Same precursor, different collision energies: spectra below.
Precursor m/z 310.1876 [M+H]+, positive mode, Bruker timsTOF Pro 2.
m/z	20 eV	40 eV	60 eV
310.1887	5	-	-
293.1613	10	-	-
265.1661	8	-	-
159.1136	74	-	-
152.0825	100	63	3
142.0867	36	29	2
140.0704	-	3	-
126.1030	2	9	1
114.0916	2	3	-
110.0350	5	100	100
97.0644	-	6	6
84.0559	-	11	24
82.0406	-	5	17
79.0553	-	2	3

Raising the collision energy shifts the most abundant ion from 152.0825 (C7H10N3O+) to 110.0350 (C4H4N3O+).
- Based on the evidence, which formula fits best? C14H23N5O3
- What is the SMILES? CCCn1nccc1NC(=O)NCC1(C(N)=O)CCOCC1
